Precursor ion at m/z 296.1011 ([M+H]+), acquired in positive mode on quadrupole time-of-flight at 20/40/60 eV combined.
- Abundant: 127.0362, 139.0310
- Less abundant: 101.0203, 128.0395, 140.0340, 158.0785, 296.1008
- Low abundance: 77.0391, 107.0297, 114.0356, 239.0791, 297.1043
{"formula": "C14H12F3N3O", "groups": "urea; benzene ring; pyridine; aryl fluoride", "smiles": "c1(CN(C)C(=O)Nc2ccncc2F)ccc(F)c(F)c1"}
